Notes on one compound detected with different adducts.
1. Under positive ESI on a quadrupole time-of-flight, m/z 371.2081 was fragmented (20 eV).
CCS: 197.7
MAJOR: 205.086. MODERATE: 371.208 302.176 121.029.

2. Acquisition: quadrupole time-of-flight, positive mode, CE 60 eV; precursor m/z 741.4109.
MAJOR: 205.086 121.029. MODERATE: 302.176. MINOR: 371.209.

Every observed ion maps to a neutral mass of 370.2008 from 371.2081 as [M+H]+; 370.2018 from 741.4109 as [2M+H]+.
Formula	C20H26N4O3
Fragments	from the [M+H]+ precursor, 302.176 C18H24NO3+; 205.086 C12H13O3+; 121.029 C7H5O2+
Name	1-[4-(oxan-4-yloxy)benzoyl]-3-[(1H-1,2,3-triazol-1-yl)methyl]piperidine
Smiles	O=C(c1ccc(OC2CCOCC2)cc1)N1CCCC(Cn2ccnn2)C1
